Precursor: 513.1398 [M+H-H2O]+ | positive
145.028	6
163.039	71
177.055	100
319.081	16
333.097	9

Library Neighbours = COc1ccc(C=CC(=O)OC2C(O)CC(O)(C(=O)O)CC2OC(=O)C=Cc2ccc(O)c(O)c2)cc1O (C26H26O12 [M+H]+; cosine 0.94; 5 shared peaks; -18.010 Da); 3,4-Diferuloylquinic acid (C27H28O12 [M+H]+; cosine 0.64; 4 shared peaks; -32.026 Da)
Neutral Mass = 530.1424
Candidate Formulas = C22H23ClN8O6 (+0.3 ppm), C26H26O12 (+1.2 ppm), C18H28ClF5N2O8 (-4.4 ppm); 295 CHNOPSFCl formulas within 5 ppm
Formula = C26H26O12
Diagnostic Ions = 177.055 = feruloyl acylium; 163.039 = caffeoyl acylium
Class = Organic oxygen compounds / Organooxygen compounds
Np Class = Shikimates and Phenylpropanoids / Phenylpropanoids (C6-C3)
Groups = carboxylic acid, ester, phenol, alcohol, methoxy, benzene ring
Smiles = COc1cc(C=CC(=O)OC2CC(O)(C(=O)O)CC(O)C2OC(=O)C=Cc2ccc(O)c(O)c2)ccc1O
Name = 4-Caffeoyl-5-feruloylquinic acid
Main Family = Rubiaceae
Instrument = Orbitrap ID-X
Collision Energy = 30% (normalized)
